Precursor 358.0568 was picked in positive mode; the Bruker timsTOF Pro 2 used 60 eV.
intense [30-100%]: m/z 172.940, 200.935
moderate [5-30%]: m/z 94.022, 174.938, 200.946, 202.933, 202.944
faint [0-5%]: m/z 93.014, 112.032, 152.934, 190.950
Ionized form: [M+H]+
Which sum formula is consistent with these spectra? C14H17BrFN3O2
Which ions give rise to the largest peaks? 200.935 C7H3BrFO+, 172.940 C6H3BrF+, 94.022 C6H3F+
The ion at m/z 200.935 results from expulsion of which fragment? C7H15N3O
Putative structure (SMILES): CCNC(=O)N1CCN(C(=O)c2ccc(Br)c(F)c2)CC1
